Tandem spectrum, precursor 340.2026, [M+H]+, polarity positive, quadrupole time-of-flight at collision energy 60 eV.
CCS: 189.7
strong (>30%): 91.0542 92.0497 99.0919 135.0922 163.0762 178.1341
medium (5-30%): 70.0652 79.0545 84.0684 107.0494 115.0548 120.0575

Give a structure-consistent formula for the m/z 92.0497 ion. C6H6N+
Which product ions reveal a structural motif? 91.0542 = benzyl/tropylium
Neutral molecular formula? C20H25N3O2
Anyone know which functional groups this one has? amide, phenol, tertiary amine, benzene ring, pyridine, piperazine
Structure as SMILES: CC(C)c1ccc(O)c(C(=O)N2CCN(Cc3ccccn3)CC2)c1
